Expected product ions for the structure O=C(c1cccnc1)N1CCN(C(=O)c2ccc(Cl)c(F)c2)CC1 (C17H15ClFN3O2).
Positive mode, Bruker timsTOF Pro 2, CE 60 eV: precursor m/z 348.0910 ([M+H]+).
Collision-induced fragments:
High [>30%] at m/z 78.0338 / 128.9905.
Mid [5-30%] at m/z 156.9864 / 106.0286 / 108.0450 / 80.0497.
Low [<5%] at m/z 156.9833 / 79.0301 / 77.0390.
CCS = 183.4
